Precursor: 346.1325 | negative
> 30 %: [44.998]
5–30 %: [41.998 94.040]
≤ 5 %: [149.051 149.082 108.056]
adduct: [M+HCOO]-
neutral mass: 301.1339
formula: C15H16FN5O
fragments: 94.040 C4H4N3-, 41.998 CNO-
smiles: O=C(NCc1ccc(F)cc1)NC1CN(c2cnccn2)C1
instrument: Orbitrap ID-X
collision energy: 60% (normalized)
